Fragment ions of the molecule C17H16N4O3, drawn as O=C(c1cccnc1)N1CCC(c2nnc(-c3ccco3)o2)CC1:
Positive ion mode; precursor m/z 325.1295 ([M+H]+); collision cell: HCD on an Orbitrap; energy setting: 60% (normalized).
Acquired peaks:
> 106.0283 | 999 C6H4NO+
> 78.0334 | 686 C5H4N+
> 108.0439 | 146 C6H6NO+
> 96.0440 | 98 C5H6NO+
> 82.0647 | 46 C5H8N+
> 80.0491 | 32 C5H6N+
> 51.0227 | 31 C4H3+
